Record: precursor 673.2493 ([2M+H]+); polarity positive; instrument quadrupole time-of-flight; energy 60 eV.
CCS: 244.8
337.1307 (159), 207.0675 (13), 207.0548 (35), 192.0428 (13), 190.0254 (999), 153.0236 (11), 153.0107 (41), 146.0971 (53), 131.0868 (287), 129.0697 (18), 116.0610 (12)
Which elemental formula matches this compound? C18H16N4O3. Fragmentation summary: 337.1307 C18H17N4O3+; 190.0254 C8H4N3O3+; 146.0971 C10H12N+; 131.0868 C10H11+. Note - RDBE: 13. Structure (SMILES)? [nH]1c(=O)[nH]c2ncc(C(=O)N3CCCC3c3ccccc3)cc2c1=O.
